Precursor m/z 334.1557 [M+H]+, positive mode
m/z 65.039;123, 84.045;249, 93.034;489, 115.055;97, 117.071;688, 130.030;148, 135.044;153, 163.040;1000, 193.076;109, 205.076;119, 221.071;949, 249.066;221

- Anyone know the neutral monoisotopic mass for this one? 333.1477
- Formulas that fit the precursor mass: C17H20FN3O3 (-1.3 ppm), C20H19N3O2 (+2.1 ppm), C14H21F2N3O4 (-4.8 ppm), C13H24FN5S2 (+8.1 ppm); 48 CHNOPSFCl formulas within 10 ppm
- Molecular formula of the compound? C20H19N3O2
- Sum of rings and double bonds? 13
- Structure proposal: CCN(C(=O)c1nn(-c2ccccc2)c(=O)c2ccccc12)C1CC1
- Instrument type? Bruker timsTOF Pro 2
- CE: 40 eV
- CCS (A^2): 178.8
